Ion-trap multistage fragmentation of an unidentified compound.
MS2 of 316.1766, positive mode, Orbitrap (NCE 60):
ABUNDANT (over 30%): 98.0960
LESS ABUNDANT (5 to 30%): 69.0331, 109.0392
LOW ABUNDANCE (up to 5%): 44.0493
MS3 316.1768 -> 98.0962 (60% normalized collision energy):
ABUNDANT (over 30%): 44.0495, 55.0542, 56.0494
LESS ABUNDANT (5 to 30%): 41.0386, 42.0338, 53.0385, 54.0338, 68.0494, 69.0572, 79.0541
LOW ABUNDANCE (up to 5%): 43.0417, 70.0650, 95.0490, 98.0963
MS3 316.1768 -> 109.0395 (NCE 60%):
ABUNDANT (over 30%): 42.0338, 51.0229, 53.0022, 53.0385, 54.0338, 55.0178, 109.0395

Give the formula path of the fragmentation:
C16H22N5O2+ -(C10H10N4O2)-> C6H12N+
C16H22N5O2+ -(C11H17N3O)-> C5H5N2O+
So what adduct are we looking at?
[M+H]+
Which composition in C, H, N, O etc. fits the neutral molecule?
C16H21N5O2
Enter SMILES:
Cn1cc(-c2nc(C3CCCCCN3C(=O)C3CC3)no2)cn1
